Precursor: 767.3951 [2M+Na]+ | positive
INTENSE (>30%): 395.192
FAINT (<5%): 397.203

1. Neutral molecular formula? C19H27F3N2O2
2. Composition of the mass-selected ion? C38H54F6N4NaO4+
3. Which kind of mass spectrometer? Bruker timsTOF Pro 2
4. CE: 40 eV
5. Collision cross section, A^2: 272.1
